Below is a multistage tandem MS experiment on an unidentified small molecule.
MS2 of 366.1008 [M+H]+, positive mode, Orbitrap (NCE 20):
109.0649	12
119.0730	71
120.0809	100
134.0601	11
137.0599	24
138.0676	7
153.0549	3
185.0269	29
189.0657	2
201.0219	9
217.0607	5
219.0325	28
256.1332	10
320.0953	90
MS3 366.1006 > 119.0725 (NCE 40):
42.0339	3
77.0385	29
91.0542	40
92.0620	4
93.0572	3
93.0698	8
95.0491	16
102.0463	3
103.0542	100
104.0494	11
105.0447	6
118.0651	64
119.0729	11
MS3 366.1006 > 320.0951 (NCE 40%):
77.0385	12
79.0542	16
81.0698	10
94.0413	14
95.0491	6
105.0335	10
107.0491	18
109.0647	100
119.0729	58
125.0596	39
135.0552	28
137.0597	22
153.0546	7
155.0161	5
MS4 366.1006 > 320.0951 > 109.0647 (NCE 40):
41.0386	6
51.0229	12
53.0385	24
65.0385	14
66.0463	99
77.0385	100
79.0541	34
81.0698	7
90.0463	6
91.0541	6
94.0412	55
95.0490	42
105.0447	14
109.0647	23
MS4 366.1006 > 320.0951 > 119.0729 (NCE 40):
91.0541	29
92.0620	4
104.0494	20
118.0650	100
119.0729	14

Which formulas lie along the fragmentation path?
C17H20NO6S+ -(C9H11O6S)-> C8H9N+
C17H20NO6S+ -(CH2O2)-> C16H18NO4S+ -(C9H9NO3S)-> C7H9O+
C17H20NO6S+ -(CH2O2)-> C16H18NO4S+ -(C8H9O4S)-> C8H9N+
- Give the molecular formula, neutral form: C17H19NO6S
- Annotation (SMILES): COc1ccc(OC)c(S(=O)(=O)NC(Cc2ccccc2)C(=O)O)c1
